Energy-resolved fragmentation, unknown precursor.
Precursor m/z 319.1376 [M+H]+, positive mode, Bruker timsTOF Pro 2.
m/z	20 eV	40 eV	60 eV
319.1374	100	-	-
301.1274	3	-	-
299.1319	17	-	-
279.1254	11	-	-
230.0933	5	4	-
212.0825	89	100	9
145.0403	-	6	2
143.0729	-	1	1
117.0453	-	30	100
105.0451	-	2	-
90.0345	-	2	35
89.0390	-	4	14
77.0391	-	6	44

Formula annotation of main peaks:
299.1319 C16H16FN4O+; 279.1254 C16H15N4O+; 212.0825 C12H10N3O+; 77.0391 C6H5+
Neutral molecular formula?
C16H16F2N4O
Annotation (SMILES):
O=C(NC1(C(F)F)CC1)c1nc(C2CC2)n(-c2ccccc2)n1
